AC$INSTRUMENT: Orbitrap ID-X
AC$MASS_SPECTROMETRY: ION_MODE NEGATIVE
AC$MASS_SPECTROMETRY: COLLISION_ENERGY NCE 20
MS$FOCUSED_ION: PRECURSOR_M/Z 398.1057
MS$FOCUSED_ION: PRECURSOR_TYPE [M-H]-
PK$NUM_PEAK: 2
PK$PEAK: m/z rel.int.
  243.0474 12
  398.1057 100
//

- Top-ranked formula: C21H21NO5S
- Assigned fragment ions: 243.0474 C14H11O2S-
- Canonical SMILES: COc1cccc(C2C(C(=O)c3cccs3)=C(O)C(=O)N2CC2CCCO2)c1
